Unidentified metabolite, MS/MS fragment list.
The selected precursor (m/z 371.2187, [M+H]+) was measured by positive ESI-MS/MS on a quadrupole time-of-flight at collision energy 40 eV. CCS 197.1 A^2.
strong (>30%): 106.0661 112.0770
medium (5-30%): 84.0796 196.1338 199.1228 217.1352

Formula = C19H26N6O2
Smiles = CC(C)(C)C(=O)N1CCC(C(=O)Nc2ccc(Cc3nnn[nH]3)cc2)CC1
